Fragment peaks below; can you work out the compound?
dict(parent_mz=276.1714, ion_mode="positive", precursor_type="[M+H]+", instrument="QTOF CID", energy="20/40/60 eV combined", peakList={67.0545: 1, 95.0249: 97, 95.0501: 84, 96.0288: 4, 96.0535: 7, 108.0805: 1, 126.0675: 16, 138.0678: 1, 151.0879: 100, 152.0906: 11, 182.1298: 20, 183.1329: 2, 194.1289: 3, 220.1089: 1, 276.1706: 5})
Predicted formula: C15H21N3O2. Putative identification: 1-tert-butyl-N-methyl-N-[(2-methylfuran-3-yl)methyl]-1H-pyrazole-4-carboxamide. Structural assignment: Cc1occc1CN(C)C(=O)c1cnn(C(C)(C)C)c1.
